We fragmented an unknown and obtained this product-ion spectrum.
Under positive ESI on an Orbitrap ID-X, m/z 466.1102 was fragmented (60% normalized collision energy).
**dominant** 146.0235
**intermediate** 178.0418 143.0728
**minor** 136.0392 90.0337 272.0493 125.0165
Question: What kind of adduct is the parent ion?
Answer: [M+H]+
Question: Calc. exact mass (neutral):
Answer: 465.1026
Question: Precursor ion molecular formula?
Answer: C23H21ClN5O2S+
Question: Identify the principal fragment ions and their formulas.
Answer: 178.0418 C10H9ClN+; 146.0235 C8H4NO2+; 143.0728 C10H9N+; 90.0337 C6H4N+
Question: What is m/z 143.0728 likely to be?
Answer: C10H9N+
Question: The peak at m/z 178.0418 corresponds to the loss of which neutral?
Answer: C13H12N4O2S
Question: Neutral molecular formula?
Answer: C23H20ClN5O2S
Question: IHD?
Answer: 16
Question: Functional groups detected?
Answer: amide; benzene ring; indole; aryl chloride
Question: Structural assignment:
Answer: O=C(NCCc1c[nH]c2ccc(Cl)cc12)c1cccc(NC(=O)c2nnc(C3CC3)s2)c1
Question: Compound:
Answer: N-(3-{[2-(5-CHLORO-1H-INDOL-3-YL)ETHYL]CARBAMOYL}PHENYL)-5-CYCLOPROPYL-1,3,4-THIADIAZOLE-2-CARBOXAMIDE
